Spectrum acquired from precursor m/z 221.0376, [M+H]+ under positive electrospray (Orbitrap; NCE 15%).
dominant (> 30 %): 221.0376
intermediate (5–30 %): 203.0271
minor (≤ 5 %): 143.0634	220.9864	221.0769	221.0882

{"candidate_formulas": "C8H10FO4P (+1.1 ppm), C10H8N2O2S (-1.5 ppm), C10H5F5 (-3.7 ppm), C5H11F2O5P (-4.1 ppm); 12 CHNOPSFCl formulas within 5 ppm", "formula": "C10H8N2O2S", "fragments": "203.0271 C10H7N2OS+", "neutral_losses": "H2O (water) to 203.0271", "smiles": "OC(=O)c1nc(N)sc1-c1ccccc1"}
